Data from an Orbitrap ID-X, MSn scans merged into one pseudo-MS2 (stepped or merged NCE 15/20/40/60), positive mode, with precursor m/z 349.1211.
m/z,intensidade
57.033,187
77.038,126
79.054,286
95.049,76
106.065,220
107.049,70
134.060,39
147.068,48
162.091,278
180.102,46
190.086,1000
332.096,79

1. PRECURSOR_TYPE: [M+NH4]+
2. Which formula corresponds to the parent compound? C17H17NO4S
3. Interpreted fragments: 332.096 C17H18NO4S+, 190.086 C11H12NO2+, 162.091 C10H12NO+, 147.068 C9H9NO+, 107.049 C7H7O+, 106.065 C7H8N+, 77.038 C6H5+, 57.033 C3H5O+
4. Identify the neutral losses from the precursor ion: H3N (ammonia from the adduct) to 332.096
5. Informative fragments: 77.038 = phenyl
6. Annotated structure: c1(C(=O)OCC(=O)c2cccs2)ccc(C)c(NC(=O)CC)c1
7. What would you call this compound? 2-oxo-2-(2-thienyl)ethyl 4-methyl-3-(propionylamino)benzoate
